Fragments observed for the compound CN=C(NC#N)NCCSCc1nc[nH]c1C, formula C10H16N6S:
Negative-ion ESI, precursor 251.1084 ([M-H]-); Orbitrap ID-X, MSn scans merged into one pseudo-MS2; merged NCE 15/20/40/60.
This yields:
- 30-100%: 97.0517 [C3H5N4-]; 41.0143 [CHN2-]; 157.0549 [C5H9N4S-]
- 5-30%: 55.0299 [C2H3N2-]; 66.0095 [C2N3-]
- 0-5%: 123.0673 [C5H7N4-]; 40.0064 [CN2-]
